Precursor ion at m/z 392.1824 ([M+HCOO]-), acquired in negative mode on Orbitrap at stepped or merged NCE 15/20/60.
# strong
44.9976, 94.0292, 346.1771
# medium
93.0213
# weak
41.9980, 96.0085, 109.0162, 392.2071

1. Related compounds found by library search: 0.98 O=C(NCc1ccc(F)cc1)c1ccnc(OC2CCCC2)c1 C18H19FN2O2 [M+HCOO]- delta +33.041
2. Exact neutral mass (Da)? 347.1845
3. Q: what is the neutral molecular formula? C18H25N3O4
4. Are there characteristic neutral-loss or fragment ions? 41.9980 = cyanate
5. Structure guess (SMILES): CCOC(=O)N1CCC(NC(=O)c2ccnc(OCC3CC3)c2)CC1
